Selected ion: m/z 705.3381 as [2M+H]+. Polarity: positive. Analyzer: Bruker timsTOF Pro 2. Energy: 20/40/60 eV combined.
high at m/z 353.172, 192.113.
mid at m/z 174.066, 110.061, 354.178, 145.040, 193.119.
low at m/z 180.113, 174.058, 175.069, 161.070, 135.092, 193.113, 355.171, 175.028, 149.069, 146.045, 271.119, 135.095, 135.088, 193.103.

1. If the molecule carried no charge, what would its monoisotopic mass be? 352.1648
2. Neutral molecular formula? C18H20N6O2
3. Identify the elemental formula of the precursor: C36H41N12O4+
4. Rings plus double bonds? 12
5. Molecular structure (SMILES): CN1C(=O)CC(CNC(=O)c2cccc3[nH]cnc23)C1c1cnn(C)c1
